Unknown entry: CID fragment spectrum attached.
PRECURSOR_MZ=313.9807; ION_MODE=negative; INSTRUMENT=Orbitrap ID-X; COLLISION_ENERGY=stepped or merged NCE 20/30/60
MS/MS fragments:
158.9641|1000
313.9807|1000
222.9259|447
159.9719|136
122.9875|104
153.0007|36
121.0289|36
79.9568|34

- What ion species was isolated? [M-H]-
- Empirical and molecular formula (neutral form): C13H11Cl2NO2S
- Structure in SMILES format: O=S(=O)(Cc1ccccc1)Nc1ccc(Cl)cc1Cl
